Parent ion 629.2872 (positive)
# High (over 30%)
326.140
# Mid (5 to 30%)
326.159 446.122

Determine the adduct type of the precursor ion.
[2M+Na]+
MolecularFormula:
C15H18FN5O
Instrument:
Bruker timsTOF Pro 2
Which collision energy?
20 eV
CCS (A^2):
231.4
